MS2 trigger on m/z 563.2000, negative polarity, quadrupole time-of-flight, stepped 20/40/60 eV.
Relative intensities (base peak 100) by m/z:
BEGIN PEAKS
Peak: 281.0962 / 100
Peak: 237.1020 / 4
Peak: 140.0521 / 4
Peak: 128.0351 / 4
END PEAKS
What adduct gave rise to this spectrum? [2M-H]-. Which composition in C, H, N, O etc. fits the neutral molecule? C13H18N2O3S. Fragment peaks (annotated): 281.0962 C13H17N2O3S-; 128.0351 C5H6NO3-. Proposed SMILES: CC(C)c1nc(CCNC(=O)C2CC2C(=O)O)cs1. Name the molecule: 2-({2-[2-(propan-2-yl)-1,3-thiazol-4-yl]ethyl}carbamoyl)cyclopropane-1-carboxylic acid.
